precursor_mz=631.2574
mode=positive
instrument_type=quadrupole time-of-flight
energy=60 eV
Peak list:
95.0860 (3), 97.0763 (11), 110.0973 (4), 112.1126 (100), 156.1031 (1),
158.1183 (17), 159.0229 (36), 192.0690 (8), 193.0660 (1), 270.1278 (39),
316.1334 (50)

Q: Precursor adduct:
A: [2M+H]+
Q: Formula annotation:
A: C13H21N3O4S
Q: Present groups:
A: carboxylic acid, sulfonamide, pyrazole
Q: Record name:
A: 1-[(3,5-dimethyl-1H-pyrazol-4-yl)sulfonyl]azocane-2-carboxylic acid
Q: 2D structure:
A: Cc1n[nH]c(C)c1S(=O)(=O)N1CCCCCCC1C(=O)O
